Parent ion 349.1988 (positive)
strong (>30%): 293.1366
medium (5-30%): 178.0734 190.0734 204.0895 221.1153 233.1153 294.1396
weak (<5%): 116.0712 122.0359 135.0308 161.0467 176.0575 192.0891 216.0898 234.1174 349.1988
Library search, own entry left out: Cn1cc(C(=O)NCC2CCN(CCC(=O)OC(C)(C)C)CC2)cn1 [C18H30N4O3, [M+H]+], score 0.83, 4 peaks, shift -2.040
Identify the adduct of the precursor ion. [M+H]+
Identify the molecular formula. C16H24N6O3
Annotated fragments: 293.1366 C12H17N6O3+, 233.1153 C10H13N6O+, 221.1153 C9H13N6O+, 190.0734 C8H8N5O+, 178.0734 C7H8N5O+
Mass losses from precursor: C4H8 (butene) to 293.1366
Present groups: amide; methoxy; piperazine; pyrazole; pyrimidine
Identity: 1-tert-butyl-6-[4-(2-methoxyacetyl)piperazin-1-yl]-1H,4H,5H-pyrazolo[3,4-d]pyrimidin-4-one
Translate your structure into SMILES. c1(=O)[nH]c(N2CCN(C(=O)COC)CC2)nc2c1cnn2C(C)(C)C
Instrument: Bruker timsTOF Pro 2
Which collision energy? stepped 20/40/60 eV
CCS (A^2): 186.4
